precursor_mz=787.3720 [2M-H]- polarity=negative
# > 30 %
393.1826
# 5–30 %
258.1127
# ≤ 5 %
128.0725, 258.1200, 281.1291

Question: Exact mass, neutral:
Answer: 394.1893
Question: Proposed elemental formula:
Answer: C23H26N2O4
Question: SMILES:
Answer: Cc1ccc(C(=O)NC(CC(=O)NC2(CC(=O)O)CCC2)c2ccccc2)cc1
Question: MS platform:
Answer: Bruker timsTOF Pro 2
Question: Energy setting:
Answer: 40 eV
Question: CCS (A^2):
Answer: 279.9
